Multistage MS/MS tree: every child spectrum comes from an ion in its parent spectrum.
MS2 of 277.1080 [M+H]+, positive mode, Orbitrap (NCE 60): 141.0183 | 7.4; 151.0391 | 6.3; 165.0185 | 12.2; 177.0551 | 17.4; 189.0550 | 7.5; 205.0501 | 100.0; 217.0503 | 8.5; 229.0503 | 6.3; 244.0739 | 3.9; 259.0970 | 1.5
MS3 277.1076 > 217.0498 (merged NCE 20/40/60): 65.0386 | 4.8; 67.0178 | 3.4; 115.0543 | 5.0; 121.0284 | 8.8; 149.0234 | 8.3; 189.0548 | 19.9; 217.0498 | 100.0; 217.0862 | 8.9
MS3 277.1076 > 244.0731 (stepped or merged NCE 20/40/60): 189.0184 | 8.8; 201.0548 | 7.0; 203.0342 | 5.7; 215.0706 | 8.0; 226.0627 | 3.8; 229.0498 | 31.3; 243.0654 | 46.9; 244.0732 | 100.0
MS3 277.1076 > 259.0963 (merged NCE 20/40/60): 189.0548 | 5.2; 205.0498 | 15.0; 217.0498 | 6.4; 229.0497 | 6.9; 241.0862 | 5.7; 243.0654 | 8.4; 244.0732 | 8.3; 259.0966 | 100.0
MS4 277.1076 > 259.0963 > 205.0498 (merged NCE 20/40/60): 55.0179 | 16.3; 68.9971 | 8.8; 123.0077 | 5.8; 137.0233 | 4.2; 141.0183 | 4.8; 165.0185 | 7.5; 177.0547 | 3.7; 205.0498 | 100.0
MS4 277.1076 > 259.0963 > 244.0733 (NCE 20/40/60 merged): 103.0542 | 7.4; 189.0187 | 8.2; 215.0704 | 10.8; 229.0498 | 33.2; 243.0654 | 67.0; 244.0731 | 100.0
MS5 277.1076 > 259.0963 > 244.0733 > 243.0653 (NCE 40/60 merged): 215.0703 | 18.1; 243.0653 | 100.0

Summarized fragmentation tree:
C15H17O5+ -(C3H8O)-> C12H9O4+
C15H17O5+ -(CH5O)-> C14H12O4+
C15H17O5+ -(H2O)-> C15H15O4+ -(C4H6)-> C11H9O4+
C15H17O5+ -(H2O)-> C15H15O4+ -(CH3)-> C14H12O4+ -(H)-> C14H11O4+
Suggest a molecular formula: C15H16O5
Molecule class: Organoheterocyclic compounds > Benzopyrans > 1-benzopyrans
Biosynthetic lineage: Polyketides; Chromanes
Canonical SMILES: c1c2c(c(O)c3c(=O)cc(C)oc13)CC(C(C)(C)O)O2
Name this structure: Visammiol
